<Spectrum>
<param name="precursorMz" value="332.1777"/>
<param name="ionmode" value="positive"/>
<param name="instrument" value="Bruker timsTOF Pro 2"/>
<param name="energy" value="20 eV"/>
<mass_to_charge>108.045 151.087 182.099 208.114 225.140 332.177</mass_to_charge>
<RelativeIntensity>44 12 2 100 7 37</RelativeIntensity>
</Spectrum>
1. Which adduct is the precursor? [M+H]+
2. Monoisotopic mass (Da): 331.1696
3. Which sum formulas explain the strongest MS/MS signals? 225.140 C12H18FN2O+, 208.114 C12H15FNO+, 108.045 C6H6NO+
4. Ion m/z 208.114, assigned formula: C12H15FNO+
5. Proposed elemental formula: C18H22FN3O2
6. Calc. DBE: 9
7. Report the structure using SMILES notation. Cc1[nH]ccc1C(=O)NC(C)c1cc(F)ccc1N1CCOCC1
